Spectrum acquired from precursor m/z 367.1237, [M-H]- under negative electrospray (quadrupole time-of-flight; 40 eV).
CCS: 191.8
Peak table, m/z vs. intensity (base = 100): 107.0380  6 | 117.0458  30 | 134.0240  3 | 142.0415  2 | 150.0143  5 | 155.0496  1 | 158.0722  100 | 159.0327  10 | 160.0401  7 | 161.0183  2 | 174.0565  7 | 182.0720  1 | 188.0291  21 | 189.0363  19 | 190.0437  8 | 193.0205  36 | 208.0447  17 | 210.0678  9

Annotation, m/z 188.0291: C9H6N3S-. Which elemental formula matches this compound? C19H20N4O2S. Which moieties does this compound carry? amide, methoxy, aniline nitrogen, thioether, benzene ring, pyrimidine. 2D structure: c1ccc2nc(CSC(C)C(=O)Nc3ccc(OC)cc3)nc(N)c2c1. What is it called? 2-{[(4-aminoquinazolin-2-yl)methyl]sulfanyl}-N-(4-methoxyphenyl)propanamide.
